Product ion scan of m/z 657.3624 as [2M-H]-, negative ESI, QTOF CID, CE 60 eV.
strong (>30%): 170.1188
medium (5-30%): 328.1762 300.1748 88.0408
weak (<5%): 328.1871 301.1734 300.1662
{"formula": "C17H23N5O2", "fragments": "328.1762 C17H22N5O2-; 170.1188 C9H16NO2-; 88.0408 C3H6NO2-", "groups": "amide; benzene ring", "smiles": "CC(OC1CCCCC1)C(=O)NCc1ccc(-c2nnn[nH]2)cc1"}
